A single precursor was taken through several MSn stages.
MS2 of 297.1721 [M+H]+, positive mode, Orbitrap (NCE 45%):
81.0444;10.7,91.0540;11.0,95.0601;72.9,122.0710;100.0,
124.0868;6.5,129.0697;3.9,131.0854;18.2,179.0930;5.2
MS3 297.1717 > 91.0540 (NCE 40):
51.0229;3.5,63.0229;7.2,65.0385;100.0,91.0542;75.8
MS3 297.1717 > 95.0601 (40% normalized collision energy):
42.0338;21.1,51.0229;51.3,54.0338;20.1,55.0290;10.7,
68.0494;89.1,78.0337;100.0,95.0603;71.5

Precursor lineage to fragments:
C17H21N4O+ -(C10H14N4O)-> C7H7+
C17H21N4O+ -(C12H14N2O)-> C5H7N2+
Write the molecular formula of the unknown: C17H20N4O
Which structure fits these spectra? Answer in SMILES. CNc1nc(C)cc(C(=O)N2CCC(c3ccccc3)C2)n1
